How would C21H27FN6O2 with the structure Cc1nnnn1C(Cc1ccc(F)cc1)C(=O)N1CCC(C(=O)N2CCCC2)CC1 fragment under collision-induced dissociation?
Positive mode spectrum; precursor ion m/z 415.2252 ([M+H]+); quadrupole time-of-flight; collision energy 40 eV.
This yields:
high | 166.123 [C10H16NO+], 177.083, 222.160
mid | 82.065 [C5H8N+], 98.061 [C5H8NO+], 149.040 [C9H6FO+], 181.134 [C10H17N2O+], 209.129 [C11H17N2O2+]
